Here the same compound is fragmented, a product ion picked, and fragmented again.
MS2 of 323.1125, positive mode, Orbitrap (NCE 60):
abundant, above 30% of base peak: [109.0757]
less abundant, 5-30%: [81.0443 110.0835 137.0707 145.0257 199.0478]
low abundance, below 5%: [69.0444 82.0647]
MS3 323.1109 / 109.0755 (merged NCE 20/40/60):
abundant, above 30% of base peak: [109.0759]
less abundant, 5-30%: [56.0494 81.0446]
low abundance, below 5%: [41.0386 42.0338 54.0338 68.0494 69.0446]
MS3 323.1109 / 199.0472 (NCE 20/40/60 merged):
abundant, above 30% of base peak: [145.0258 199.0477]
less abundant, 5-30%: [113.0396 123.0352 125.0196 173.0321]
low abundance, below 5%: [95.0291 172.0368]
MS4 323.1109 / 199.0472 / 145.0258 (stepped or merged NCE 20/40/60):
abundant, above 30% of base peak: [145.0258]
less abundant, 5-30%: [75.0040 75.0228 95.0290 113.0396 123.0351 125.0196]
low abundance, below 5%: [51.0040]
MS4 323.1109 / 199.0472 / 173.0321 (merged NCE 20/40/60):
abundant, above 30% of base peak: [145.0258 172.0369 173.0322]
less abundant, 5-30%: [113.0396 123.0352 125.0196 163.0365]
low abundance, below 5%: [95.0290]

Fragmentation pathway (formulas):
C15H14F3N4O+, minus C9H5F3N2O gives C6H9N2+
C15H14F3N4O+, minus C6H8N2O gives C9H6F3N2+, minus C2H2N2 gives C7H4F3+
C15H14F3N4O+, minus C6H8N2O gives C9H6F3N2+, minus C2H2 gives C7H4F3N2+
1. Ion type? [M+H]+
2. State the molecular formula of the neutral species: C15H13F3N4O
3. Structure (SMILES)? CCc1nccn1Cc1nc(-c2cccc(C(F)(F)F)c2)no1
